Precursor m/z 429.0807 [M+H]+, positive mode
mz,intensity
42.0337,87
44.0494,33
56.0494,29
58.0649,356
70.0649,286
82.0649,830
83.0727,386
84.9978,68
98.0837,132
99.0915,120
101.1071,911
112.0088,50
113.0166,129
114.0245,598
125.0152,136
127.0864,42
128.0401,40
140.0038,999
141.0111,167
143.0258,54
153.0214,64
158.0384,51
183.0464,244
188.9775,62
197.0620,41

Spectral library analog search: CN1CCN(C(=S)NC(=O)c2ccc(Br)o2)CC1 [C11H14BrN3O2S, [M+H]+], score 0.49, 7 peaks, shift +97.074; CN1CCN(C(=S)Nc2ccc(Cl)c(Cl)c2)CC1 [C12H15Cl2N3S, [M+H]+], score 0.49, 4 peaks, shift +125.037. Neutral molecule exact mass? 428.0744. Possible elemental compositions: C25H14ClFN2O2 (+1.5 ppm), C19H18F2O7S (-1.7 ppm), C17H21ClN4O3S2 (-2.2 ppm), C18H16F4N4S2 (-4.3 ppm); 169 CHNOPSFCl formulas within 5 ppm. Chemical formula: C17H21ClN4O3S2. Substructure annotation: amide; tertiary amine; sulfonamide; benzene ring; piperazine; thiazole; aryl chloride. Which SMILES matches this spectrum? Cc1c(Cl)cccc1S(=O)(=O)Nc1nc(CC(=O)N2CCN(C)CC2)cs1. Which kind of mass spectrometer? Orbitrap ID-X. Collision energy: 60% (normalized).
